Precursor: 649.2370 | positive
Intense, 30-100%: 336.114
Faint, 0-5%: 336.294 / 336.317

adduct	[2M+Na]+
neutral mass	313.1249
formula	C17H19N3OS
fragments	336.114 C17H19N3NaOS+
instrument	Bruker timsTOF Pro 2
collision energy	60 eV
ccs	231.4
